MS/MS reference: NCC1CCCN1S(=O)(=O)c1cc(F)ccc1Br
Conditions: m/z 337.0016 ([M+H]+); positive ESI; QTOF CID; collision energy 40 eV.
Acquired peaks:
68.050=3 <C4H6N+>
82.065=4 <C5H8N+>
83.073=3 <C5H9N+>
84.081=20 <C5H10N+>
94.021=3 <C6H3F+>
112.032=6
172.940=100 <C6H3BrF+>
200.947=39
236.903=42 <C6H3BrFO2S+>
265.927=3 <C10H5BrNOS+>
319.975=3 <C11H12BrFNO2S+>
CCS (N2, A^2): 161.8
